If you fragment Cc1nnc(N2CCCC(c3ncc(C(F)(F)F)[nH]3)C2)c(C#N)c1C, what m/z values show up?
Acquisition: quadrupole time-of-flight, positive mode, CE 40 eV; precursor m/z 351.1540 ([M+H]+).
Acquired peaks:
+++ (>30%): 183.074 [C9H9F2N2+], 203.080 [C9H10F3N2+] | ++ (5-30%): 149.083 [C7H9N4+], 163.067 [C9H8FN2+], 188.057 [C8H7F3N2+], 215.130 [C12H15N4+], 291.137 [C16H15N6+], 331.149 [C16H17F2N6+] | + (<5%): 157.058 [C7H7F2N2+], 161.083 [C8H9N4+], 168.050, 187.048 [C8H6F3N2+], 201.115 [C11H13N4+], 311.143 [C16H16FN6+]
Ion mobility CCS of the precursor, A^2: 176.0
